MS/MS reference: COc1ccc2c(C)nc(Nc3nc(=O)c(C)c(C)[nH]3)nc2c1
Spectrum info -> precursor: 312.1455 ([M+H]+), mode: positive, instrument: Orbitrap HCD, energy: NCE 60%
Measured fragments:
mass | INTENSITY (%)
269.128 | 8.2
215.093 | 100.0
191.081 | 83.1
190.098 | 52.5
173.071 | 25.3
146.060 | 10.0
123.055 | 8.7
98.060 | 25.7
